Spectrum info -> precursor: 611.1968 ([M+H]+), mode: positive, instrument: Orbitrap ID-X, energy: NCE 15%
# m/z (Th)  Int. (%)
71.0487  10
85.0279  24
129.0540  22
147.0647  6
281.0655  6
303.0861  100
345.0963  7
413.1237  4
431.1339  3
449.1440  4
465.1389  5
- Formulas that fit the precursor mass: C28H39ClF3O5PS (-0.2 ppm), C28H34O15 (-0.4 ppm), C35H37Cl2FO2S (+3.3 ppm), C17H35F4N4O13P (+3.4 ppm), C33H31ClN6O2S (-3.7 ppm); 443 CHNOPSFCl formulas within 5 ppm
- State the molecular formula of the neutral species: C28H34O15
- Peak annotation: 345.0963 C18H17O7+, 303.0861 C16H15O6+, 129.0540 C6H9O3+, 85.0279 C4H5O2+, 71.0487 C4H7O+
- What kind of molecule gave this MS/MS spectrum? Flavonoids / Flavonoid glycosides
- What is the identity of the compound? hesperidin
- SMILES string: COc1ccc(C2CC(=O)c3c(O)cc(OC4OC(COC5OC(C)C(O)C(O)C5O)C(O)C(O)C4O)cc3O2)cc1O
